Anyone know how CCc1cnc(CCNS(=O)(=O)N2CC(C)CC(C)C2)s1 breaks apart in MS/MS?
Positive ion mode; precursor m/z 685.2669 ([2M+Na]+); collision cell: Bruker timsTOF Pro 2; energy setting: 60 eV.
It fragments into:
M/Z,Intensity
241.0075,1.00
243.0030,0.22
177.0471,0.19
165.1004,0.04
